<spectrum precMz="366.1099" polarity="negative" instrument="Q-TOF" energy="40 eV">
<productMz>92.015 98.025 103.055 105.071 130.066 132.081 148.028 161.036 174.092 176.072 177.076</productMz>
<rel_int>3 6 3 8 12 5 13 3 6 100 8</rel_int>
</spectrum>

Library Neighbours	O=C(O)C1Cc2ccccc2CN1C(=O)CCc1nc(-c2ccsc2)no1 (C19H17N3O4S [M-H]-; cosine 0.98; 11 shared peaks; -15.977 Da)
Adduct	[M-H]-
Candidate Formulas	C9H21ClF3N7OS (+0.8 ppm), C19H17N3O5 (+1.0 ppm), C22H22ClNS (+2.8 ppm), C13H25ClF3NO3S (-6.5 ppm); 107 CHNOPSFCl formulas within 10 ppm
Formula	C19H17N3O5
Fragments	176.072 C10H10NO2-; 174.092 C11H12NO-; 148.028 C7H4N2O2-; 132.081 C9H10N-; 130.066 C9H8N-; 105.071 C8H9-; 98.025 C4H4NO2-
Smiles	c1cocc1-c1noc(CCC(=O)N2Cc3ccccc3CC2C(=O)O)n1
